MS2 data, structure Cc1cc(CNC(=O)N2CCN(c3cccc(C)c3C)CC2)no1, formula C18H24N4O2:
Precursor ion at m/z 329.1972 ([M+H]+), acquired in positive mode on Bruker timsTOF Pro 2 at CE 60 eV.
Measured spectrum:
> 91.055	12
> 105.071	30
> 117.058	23
> 118.066	25
> 130.066	25
> 131.073	53
> 132.081	100
> 133.089	82
> 144.082	15
> 145.087	11
> 146.097	40
> 148.113	63
